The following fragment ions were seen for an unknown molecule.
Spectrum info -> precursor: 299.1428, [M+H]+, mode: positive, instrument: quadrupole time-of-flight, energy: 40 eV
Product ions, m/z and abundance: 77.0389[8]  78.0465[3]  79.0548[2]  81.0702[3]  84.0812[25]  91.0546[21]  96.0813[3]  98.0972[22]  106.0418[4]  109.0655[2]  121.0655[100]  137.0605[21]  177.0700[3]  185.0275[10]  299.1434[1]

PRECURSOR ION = C14H23N2O3S+
FORMULA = C14H22N2O3S
RDBE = 5
GROUPS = methoxy; secondary amine; sulfonamide; benzene ring; piperidine
SMILES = C1CCC(CNS(=O)(=O)c2ccc(OC)cc2C)NC1
